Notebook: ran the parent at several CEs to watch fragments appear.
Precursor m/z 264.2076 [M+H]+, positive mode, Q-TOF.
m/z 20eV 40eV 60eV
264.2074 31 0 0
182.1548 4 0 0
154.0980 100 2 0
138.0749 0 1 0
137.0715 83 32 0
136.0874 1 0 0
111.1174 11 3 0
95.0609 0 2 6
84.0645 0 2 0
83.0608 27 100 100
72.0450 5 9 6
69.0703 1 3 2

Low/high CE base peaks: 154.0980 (C7H12N3O+) / 83.0608 (C4H7N2+).
- Identify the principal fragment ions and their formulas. 154.0980 C7H12N3O+, 137.0715 C7H9N2O+, 111.1174 C8H15+, 83.0608 C4H7N2+
- Neutral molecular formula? C15H25N3O
- Translate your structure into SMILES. Cc1cnn(CCC(=O)NC2(C)CCCCCC2)c1
